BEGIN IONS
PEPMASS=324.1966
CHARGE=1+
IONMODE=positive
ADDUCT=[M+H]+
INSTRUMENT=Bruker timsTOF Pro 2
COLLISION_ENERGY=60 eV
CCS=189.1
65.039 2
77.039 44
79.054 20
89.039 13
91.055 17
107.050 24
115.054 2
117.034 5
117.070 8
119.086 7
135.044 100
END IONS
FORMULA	C21H25NO2
PRECURSOR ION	C21H26NO2+
DIAGNOSTIC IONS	91.055 = benzyl/tropylium, 77.039 = phenyl
SMILES	CCc1ccc(C2CCCN(Cc3cccc(C(=O)O)c3)C2)cc1
